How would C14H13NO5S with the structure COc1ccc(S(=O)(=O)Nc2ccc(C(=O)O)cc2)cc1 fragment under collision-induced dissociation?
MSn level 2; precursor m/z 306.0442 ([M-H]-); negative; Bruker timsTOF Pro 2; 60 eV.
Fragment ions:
BEGIN PEAKS
m/z: 90.0357 Int.: 396 C6H4N-
m/z: 91.0428 Int.: 206 C6H5N-
m/z: 92.0279 Int.: 919 C6H4O-
m/z: 92.0506 Int.: 190 C6H6N-
m/z: 93.0348 Int.: 507 C6H5O-
m/z: 108.0228 Int.: 1000
m/z: 135.0310 Int.: 59
m/z: 143.0503 Int.: 578
m/z: 156.9966 Int.: 845 C6H5O3S-
m/z: 181.0527 Int.: 160
m/z: 182.0604 Int.: 248
m/z: 183.0684 Int.: 142
END PEAKS
CCS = 170.1
